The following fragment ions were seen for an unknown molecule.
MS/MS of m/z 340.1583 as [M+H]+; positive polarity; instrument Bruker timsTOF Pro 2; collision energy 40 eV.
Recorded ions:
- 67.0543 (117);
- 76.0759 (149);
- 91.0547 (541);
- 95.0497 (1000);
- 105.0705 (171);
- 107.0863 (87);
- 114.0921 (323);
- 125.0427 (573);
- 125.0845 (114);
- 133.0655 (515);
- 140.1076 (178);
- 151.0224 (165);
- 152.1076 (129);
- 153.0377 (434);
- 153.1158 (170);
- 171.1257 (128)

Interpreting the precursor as [M+H]+ gives M = 340.1583 - 1.0073, i.e. 339.1510 Da.
How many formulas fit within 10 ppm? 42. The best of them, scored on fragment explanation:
C17H25NO4S +1.8 ppm, 100%
C11H26N5O3PS +4.8 ppm, 86%
C15H22FN5OS -5.6 ppm, 100%
C10H22FN7O3S +6.3 ppm, 86%
Tied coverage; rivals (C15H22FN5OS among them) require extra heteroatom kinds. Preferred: C17H25NO4S, +1.8 ppm, RDBE 6.
Fragment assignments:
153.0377 C8H9OS+, loss of C9H17NO3
140.1076 C8H14NO+, loss of C9H12O3S
133.0655 C9H9O+, loss of C8H17NO3S
125.0427 C7H9S+, loss of C10H17NO4
114.0921 C6H12NO+, loss of C11H14O3S
95.0497 C6H7O+, loss of C11H19NO3S
91.0547 C7H7+, loss of C10H19NO4S
Fragment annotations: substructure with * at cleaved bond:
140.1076 *C(C)NC(=O)C1(*)CCCC1
114.0921 *NC(=O)C1(*)CCCC1
95.0497 *C(=O)C1(*)CCCC1
Conclusion: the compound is Cc1ccc(C)c(S(=O)(=O)C2(C(=O)NC(C)CO)CCCC2)c1, formula C17H25NO4S.
